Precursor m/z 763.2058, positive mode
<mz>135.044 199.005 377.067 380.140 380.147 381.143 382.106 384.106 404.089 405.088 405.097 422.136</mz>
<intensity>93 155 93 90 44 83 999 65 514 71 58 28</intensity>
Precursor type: [2M+H]+
Predicted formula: C16H19N3O6S
Give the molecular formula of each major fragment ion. 382.106 C16H20N3O6S+; 135.044 C8H7O2+
Known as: 4-(2,3-dihydro-1,4-benzodioxine-6-sulfonyl)-2-(5-ethyl-1,3,4-oxadiazol-2-yl)morpholine
What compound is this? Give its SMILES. CCc1nnc(C2CN(S(=O)(=O)c3ccc4c(c3)OCCO4)CCO2)o1
Instrument: Bruker timsTOF Pro 2
Energy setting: stepped 20/40/60 eV
CCS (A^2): 267.8
